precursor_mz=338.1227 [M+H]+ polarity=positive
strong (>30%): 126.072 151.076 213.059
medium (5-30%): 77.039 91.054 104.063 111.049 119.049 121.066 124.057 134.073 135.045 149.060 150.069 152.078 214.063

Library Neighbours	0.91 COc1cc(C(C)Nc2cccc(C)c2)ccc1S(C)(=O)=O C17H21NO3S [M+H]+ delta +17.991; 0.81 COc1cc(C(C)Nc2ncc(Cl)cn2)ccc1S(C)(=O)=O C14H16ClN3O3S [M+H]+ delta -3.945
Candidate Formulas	C12H23F4NOS2 (-0.9 ppm), C10H20N5O6P (+0.9 ppm), C17H20FNO3S (+1.9 ppm), C11H21FN5O2PS (+4.9 ppm), C9H19ClF3N5O3 (+7.6 ppm); 61 CHNOPSFCl formulas within 10 ppm
Formula	C17H20FNO3S
Diagnostic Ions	91.054 = benzyl/tropylium; 77.039 = phenyl
Smiles	COc1cc(C(C)Nc2ccc(C)c(F)c2)ccc1S(C)(=O)=O
Name	3-fluoro-N-[1-(4-methanesulfonyl-3-methoxyphenyl)ethyl]-4-methylaniline
Instrument	Bruker timsTOF Pro 2
Collision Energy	stepped 20/40/60 eV
Ccs	198.4
